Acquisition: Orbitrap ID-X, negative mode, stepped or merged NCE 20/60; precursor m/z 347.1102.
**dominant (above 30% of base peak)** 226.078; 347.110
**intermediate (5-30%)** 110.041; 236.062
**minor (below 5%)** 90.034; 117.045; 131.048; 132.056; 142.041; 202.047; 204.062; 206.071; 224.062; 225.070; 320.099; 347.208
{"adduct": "[M-H]-", "formula": "C20H14F2N4", "rdbe": "15", "smiles": "c1(F)ccc(Nc2nc3ccccc3nc2Nc2ccc(F)cc2)cc1", "name": "N2,N3-bis(4-fluorophenyl)quinoxaline-2,3-diamine"}
